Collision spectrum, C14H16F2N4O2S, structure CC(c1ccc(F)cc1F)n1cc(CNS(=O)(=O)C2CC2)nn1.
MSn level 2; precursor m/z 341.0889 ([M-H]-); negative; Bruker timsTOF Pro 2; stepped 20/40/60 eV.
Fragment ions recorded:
m/z	105.0021	120.0124	294.0794
intensity	15	100	54
label	C3H5O2S-	C3H6NO2S-	-
